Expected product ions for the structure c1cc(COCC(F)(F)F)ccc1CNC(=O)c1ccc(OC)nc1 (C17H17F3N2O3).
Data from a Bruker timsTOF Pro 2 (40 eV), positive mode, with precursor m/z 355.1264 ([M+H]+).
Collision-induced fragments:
strong (>30%): 136.040
medium (5-30%): 138.056 203.069
weak (<5%): 78.034 95.013 103.055 105.070 106.030 108.045 109.053 110.061 165.067
